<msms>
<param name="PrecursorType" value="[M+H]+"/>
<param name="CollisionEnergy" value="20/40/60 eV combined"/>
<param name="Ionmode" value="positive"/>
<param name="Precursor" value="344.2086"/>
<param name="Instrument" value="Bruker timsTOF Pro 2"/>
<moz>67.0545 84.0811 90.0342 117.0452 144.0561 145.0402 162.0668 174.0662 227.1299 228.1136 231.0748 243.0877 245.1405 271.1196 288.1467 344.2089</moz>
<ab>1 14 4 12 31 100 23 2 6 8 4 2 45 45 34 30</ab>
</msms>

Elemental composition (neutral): C18H25N5O2. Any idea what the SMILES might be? CC(C)(C)NC(=O)N1CCC(NC(=O)c2cn3ccccc3n2)CC1.
